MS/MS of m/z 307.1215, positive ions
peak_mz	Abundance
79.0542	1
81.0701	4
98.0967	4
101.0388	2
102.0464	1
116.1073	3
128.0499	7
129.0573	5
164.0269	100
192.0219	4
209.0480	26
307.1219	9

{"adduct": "[M+H]+", "formula": "C16H19ClN2O2", "fragments": "209.0480 C10H10ClN2O+; 192.0219 C10H7ClNO+; 164.0269 C9H7ClN+; 129.0573 C9H7N+; 128.0499 C9H6N+; 98.0967 C6H12N+; 81.0701 C6H9+", "name": "2-(5-chloro-1H-indol-3-yl)-N-[1-(hydroxymethyl)cyclopentyl]acetamide", "smiles": "O=C(Cc1c[nH]c2ccc(Cl)cc12)NC1(CO)CCCC1", "instrument": "Bruker timsTOF Pro 2", "collision_energy": "20/40/60 eV combined", "ccs": "169.0"}
